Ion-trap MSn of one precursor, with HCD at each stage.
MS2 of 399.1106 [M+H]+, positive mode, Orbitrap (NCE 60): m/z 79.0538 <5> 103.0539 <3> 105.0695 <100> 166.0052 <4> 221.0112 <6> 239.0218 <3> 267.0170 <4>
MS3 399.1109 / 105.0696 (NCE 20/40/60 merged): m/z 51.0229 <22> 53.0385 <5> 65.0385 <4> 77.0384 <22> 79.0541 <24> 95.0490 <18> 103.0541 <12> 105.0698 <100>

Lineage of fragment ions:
C21H20ClN2O4+, minus C13H11ClN2O4 gives C8H9+
1. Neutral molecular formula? C21H19ClN2O4
2. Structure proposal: CCOC(=O)c1nn(-c2ccccc2Cl)c(=O)cc1OCc1ccc(C)cc1
